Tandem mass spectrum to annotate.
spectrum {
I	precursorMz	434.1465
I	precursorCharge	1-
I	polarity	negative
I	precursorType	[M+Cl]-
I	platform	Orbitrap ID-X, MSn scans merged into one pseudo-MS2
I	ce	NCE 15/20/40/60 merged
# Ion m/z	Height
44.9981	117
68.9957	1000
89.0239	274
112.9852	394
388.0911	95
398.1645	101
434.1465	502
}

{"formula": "C19H24F3N3O3", "smiles": "CC(C)N(CC(N)=O)C(=O)C1CCN(C(=O)c2ccc(C(F)(F)F)cc2)CC1"}
